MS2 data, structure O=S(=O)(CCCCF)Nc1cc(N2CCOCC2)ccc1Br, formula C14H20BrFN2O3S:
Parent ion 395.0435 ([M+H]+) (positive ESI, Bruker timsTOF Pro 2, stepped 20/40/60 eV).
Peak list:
s (>30%)	316.1254 395.0436 256.0211 258.0834
m (5-30%)	147.0918 120.0683 178.1099 177.1024
